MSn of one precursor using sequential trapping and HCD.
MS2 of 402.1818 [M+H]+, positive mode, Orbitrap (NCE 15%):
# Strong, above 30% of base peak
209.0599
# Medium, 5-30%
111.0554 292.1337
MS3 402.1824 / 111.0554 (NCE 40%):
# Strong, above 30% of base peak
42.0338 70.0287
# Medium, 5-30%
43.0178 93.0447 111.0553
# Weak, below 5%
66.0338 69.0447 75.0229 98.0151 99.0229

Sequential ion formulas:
C24H24N3O3+, minus C19H17NO2 gives C5H7N2O+
Best-fit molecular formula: C24H23N3O3. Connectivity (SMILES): Cc1nccc(OC2CCN(C(=O)c3ccccc3C(=O)c3ccccc3)CC2)n1.
